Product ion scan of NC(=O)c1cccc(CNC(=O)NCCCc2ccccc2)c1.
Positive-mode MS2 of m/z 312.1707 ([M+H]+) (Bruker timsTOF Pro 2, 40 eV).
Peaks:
77.0393 4
79.0549 5
89.0393 10
91.0547 100
106.0655 14
117.0705 7
119.0497 3
119.0859 7
132.0448 6
134.0607 32
136.1128 13
160.0398 47
165.0704 3
166.0780 4
167.0857 6
179.0858 8
207.0811 4
207.1174 6
209.0971 4
222.0915 4
CCS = 169.3
